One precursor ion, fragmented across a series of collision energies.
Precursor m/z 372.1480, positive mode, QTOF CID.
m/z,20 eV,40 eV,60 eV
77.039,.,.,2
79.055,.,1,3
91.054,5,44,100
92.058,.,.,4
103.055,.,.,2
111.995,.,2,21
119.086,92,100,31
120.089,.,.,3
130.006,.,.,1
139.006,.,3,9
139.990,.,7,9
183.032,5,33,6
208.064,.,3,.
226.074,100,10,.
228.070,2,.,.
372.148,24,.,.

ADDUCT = [M+H]+
FORMULA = C20H22ClN3O2
SMILES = CC(C)(C(=O)N1CCN(C(=O)c2ccc(Cl)cn2)CC1)c1ccccc1
NAME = 1-[4-(5-chloropyridine-2-carbonyl)piperazin-1-yl]-2-methyl-2-phenylpropan-1-one
